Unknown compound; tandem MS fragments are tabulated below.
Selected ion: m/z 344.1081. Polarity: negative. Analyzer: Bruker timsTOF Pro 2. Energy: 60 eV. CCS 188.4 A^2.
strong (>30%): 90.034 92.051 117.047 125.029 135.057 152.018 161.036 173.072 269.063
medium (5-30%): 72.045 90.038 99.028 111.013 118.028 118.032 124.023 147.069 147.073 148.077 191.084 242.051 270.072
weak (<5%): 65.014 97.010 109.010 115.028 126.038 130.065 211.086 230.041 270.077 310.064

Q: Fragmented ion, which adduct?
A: [M-H]-
Q: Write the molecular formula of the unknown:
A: C17H19N3O3S
Q: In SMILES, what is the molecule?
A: CCC(=O)Nc1cccc(C(=O)Nc2sc(C)c(C)c2C(N)=O)c1
